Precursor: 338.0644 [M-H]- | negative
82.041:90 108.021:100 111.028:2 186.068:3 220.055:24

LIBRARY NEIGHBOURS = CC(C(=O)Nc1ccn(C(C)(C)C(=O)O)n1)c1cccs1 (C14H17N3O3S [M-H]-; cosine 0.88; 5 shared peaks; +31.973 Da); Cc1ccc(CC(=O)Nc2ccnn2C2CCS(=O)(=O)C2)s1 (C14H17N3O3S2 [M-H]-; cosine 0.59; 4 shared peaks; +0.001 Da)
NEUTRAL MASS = 339.0711
FORMULA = C14H17N3O3S2
FRAGMENTS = 220.055 C10H10N3OS-; 108.021 C4H2N3O-; 82.041 C3H4N3-
GROUPS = amide; sulfone; thiophene; pyrazole
SMILES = CC(C(=O)Nc1ccnn1C1CCS(=O)(=O)C1)c1cccs1
INSTRUMENT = Bruker timsTOF Pro 2
COLLISION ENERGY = 40 eV
CCS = 176.3
